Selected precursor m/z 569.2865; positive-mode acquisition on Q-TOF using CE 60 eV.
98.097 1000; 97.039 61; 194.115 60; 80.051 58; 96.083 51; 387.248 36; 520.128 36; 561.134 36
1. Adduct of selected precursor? [2M+H]+
2. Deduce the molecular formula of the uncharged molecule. C14H16N6O
3. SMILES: N#Cc1c[nH]c(C(=O)N2CCC(Cn3ccnn3)CC2)c1
